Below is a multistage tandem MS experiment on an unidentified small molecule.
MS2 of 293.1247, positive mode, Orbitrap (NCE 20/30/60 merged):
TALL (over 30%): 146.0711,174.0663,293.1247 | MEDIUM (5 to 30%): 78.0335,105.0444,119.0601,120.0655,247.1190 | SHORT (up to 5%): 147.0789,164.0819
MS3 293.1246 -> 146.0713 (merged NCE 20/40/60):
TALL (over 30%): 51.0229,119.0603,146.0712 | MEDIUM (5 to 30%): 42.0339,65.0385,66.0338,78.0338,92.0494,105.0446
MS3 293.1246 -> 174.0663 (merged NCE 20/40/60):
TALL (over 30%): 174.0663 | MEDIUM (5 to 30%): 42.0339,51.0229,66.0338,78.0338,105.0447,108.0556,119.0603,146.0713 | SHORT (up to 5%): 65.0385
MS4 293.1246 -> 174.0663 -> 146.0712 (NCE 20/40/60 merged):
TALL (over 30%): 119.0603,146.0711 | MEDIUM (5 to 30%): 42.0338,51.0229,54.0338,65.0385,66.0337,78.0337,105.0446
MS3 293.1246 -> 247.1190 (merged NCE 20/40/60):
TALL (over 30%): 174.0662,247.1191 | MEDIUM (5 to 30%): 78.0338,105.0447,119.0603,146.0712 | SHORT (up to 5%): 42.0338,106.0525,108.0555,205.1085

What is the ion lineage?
C13H17N4O4+ -(C5H9NO4)-> C8H8N3+
C13H17N4O4+ -(C4H9NO3)-> C9H8N3O+ -(CO)-> C8H8N3+
C13H17N4O4+ -(CH2O2)-> C12H15N4O2+
Adduct:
[M+H]+
What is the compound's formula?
C13H16N4O4
Give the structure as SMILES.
Cc1cc2ncc(C(=O)NCC(C)(O)C(=O)O)c(C)n2n1
